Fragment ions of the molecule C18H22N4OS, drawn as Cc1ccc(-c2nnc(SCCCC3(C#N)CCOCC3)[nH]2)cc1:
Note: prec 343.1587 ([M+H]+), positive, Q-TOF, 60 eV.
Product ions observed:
[77.039, 4%] C6H5+;[79.055, 4%] C6H7+;[91.055, 21%] C7H7+;[94.065, 3%] C6H8N+;[106.066, 7%] C7H8N+;[107.073, 4%] C7H9N+;[116.050, 5%];[117.058, 14%] C8H7N+;[118.066, 100%] C8H8N+;[122.097, 4%] C8H12N+;[133.077, 14%];[134.084, 15%];[150.038, 6%] C8H8NS+;[158.072, 2%] C9H8N3+;[160.088, 5%] C9H10N3+;[186.104, 3%];[191.053, 2%];[192.060, 50%] C9H10N3S+
